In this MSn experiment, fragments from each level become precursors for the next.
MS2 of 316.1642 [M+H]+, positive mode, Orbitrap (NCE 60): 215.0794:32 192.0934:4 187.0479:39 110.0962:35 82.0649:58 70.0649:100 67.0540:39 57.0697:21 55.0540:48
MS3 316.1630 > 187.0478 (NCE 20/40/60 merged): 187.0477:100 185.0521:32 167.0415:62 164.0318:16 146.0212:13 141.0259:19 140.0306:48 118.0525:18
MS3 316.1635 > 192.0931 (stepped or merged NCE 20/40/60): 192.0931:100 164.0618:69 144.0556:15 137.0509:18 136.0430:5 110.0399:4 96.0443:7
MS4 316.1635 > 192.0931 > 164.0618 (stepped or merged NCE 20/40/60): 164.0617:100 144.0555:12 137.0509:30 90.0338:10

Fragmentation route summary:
C15H21F3N3O+ -(C7H15NO)-> C8H6F3N2+
C15H21F3N3O+ -(C5H10F2O)-> C10H11FN3+ -(C2H4)-> C8H7FN3+
formula	C15H20F3N3O
smiles	FC(F)(F)c1cccnc1NC1CCN(C2CCOCC2)C1
